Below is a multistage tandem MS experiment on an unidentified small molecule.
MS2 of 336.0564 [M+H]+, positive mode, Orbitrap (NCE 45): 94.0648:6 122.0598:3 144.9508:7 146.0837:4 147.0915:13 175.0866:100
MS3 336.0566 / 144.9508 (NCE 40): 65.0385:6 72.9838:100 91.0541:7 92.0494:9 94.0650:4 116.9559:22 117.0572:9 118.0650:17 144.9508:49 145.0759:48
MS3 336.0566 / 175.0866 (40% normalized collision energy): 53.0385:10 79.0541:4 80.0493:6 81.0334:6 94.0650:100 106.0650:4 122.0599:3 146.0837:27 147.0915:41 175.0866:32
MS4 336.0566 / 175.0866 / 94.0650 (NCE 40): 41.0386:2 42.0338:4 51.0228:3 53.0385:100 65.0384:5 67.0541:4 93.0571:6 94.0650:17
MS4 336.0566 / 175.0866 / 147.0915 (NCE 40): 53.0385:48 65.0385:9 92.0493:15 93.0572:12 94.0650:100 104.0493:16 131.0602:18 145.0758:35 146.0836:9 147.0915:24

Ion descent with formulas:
C15H15ClN3O2S+, minus C10H13N3O gives C5H2ClOS+
C15H15ClN3O2S+, minus C5H4ClNOS gives C10H11N2O+, minus C4H3NO gives C6H8N+
C15H15ClN3O2S+, minus C5H4ClNOS gives C10H11N2O+, minus CO gives C9H11N2+
Chemical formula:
C15H14ClN3O2S
What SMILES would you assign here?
Cn1cc(-c2ccco2)nc1CCNC(=O)c1ccc(Cl)s1
